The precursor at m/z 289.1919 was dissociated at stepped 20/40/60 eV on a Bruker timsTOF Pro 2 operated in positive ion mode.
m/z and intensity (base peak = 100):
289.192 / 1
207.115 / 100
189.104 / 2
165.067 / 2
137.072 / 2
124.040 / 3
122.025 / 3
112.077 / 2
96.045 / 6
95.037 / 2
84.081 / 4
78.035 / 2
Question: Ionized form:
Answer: [M+H]+
Question: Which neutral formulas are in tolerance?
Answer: C15H29O3P (-2.8 ppm), C17H24N2O2 (+2.9 ppm), C7H22F2N8O2 (+4.3 ppm); 11 CHNOPSFCl formulas within 10 ppm
Question: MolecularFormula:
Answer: C17H24N2O2
Question: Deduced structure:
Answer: C1CCCCC1Oc1cc(C(=O)N2CCCC2C)ccn1
